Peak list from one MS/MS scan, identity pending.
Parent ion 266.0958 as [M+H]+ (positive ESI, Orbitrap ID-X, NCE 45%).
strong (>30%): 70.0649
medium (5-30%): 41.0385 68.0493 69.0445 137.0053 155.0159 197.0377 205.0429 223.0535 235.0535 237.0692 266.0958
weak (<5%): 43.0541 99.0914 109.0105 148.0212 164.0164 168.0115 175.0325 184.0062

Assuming [M+H]+, what neutral mass results? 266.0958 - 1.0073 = 265.0885 Da.
Mass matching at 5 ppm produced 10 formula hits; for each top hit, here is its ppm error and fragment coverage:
C12H15N3O2S +0.1 ppm, 99%
C10H9F2N7 -0.9 ppm, 80%
C11H17ClFNO3 +1.6 ppm, 81%
C12H12F5N -1.8 ppm, 62%
C10H17FNO4P +2.3 ppm, 69%
In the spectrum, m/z 69.0445 is attributed to C3H5N2+ from C12H15N3O2S, which C11H17ClFNO3 cannot reproduce.
Assigned: C12H15N3O2S; ppm error +0.1; rings + double bonds 7.
Major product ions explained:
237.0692 C11H13N2O2S+, loss of CH3N
235.0535 C11H11N2O2S+, loss of methylamine (CH5N)
223.0535 C10H11N2O2S+, loss of C2H5N
205.0429 C10H9N2OS+, loss of C2H7NO
197.0377 C8H9N2O2S+, loss of C4H7N
70.0649 C4H8N+, loss of C8H8N2O2S; pyrrolinium (proline/pyrrolidine immonium)
69.0445 C3H5N2+, loss of C9H11NO2S
68.0493 C4H6N+, loss of C8H10N2O2S
41.0385 C3H5+, loss of C9H11N3O2S
Substructures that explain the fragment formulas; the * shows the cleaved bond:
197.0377 *N(C)C1=NS(=O)(=O)c2ccccc21
70.0649 *C1CCNC1
68.0493 *C1CCNC1
The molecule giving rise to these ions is O=S1(=O)N=C(N(C)C2CCNC2)c2ccccc21 (C12H15N3O2S).
